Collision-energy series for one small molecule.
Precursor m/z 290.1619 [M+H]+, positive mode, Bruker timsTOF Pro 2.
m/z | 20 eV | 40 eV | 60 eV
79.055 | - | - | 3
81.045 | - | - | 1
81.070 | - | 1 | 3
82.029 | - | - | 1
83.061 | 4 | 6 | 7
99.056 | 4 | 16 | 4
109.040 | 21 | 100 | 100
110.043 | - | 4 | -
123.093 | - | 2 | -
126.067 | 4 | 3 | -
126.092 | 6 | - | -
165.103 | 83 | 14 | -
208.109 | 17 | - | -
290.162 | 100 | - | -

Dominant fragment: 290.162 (C14H20N5O2+) at low energy, 109.040 (C5H5N2O+) at high energy.
Elemental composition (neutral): C14H19N5O2
Q: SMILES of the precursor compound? Cc1nnc(CC2CCC(NC(=O)c3ccnn3C)C2)o1
